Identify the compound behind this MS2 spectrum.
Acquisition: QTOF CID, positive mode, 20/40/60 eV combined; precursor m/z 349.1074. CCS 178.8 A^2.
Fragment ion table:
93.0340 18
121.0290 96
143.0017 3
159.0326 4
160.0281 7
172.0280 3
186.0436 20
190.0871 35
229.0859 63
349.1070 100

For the [M+H]+ case the neutral comes to 349.1074 - 1.0073 = 348.1001 Da.
Of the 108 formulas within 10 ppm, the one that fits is C16H17ClN4O3 (+3.5 ppm, RDBE 10).
Fragments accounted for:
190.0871 C11H12NO2+, loss of C5H6ClN3O
186.0436 C7H9ClN3O+, loss of C9H9NO2
160.0281 C5H7ClN3O+, loss of C11H11NO2
143.0017 C5H4ClN2O+, loss of C11H14N2O2
121.0290 C7H5O2+, loss of C9H13ClN4O
93.0340 C6H5O+, loss of C10H13ClN4O2
Putative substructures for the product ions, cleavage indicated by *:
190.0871 *CCN(CC*)C(=O)c1ccc(O)cc1
160.0281 *N(*)c1nc(OC)ncc1Cl
143.0017 *c1nc(OC)ncc1Cl
121.0290 *C(=O)c1ccc(O)cc1
The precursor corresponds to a C16H17ClN4O3 species with structure c1cc(O)ccc1C(=O)N1CCN(c2nc(OC)ncc2Cl)CC1.
